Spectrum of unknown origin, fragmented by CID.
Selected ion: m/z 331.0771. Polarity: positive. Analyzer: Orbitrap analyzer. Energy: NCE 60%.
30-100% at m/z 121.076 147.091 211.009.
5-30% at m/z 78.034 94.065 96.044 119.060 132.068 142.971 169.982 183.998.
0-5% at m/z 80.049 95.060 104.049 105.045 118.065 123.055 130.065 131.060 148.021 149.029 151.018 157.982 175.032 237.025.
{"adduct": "[M+H]+", "formula": "C16H15ClN4S", "smiles": "Clc1cccc2sc(N3CCN(c4ccccn4)CC3)nc12"}
